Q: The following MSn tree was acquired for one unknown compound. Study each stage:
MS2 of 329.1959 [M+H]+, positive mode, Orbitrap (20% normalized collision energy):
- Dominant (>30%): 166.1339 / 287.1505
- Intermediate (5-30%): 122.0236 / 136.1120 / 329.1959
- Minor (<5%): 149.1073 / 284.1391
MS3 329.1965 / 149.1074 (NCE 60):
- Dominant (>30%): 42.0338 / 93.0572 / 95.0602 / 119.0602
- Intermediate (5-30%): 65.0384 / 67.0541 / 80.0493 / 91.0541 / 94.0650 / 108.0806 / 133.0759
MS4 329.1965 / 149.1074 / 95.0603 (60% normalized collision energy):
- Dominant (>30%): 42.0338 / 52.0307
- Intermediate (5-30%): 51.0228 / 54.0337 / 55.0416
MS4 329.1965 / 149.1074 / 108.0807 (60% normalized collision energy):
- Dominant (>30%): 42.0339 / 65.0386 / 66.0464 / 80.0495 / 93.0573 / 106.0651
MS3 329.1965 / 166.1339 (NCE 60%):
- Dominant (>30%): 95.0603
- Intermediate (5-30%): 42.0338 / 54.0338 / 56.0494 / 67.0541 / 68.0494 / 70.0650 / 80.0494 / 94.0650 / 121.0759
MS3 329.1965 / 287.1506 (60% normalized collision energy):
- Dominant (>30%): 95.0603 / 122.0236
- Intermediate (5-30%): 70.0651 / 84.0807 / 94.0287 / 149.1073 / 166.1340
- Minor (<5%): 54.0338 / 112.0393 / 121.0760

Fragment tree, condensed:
C18H25N4O2+, minus C9H12N2O2 gives C9H13N2+, minus C4H6 gives C5H7N2+
C18H25N4O2+, minus C9H12N2O2 gives C9H13N2+, minus C2H3N gives C7H10N+
C18H25N4O2+, minus C9H9NO2 gives C9H16N3+
C18H25N4O2+, minus C3H6 gives C15H19N4O2+
Q: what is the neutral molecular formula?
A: C18H24N4O2
Q: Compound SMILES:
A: CC(C)Oc1ccc(C(=O)N2CCCC(c3cnn(C)c3)C2)cn1
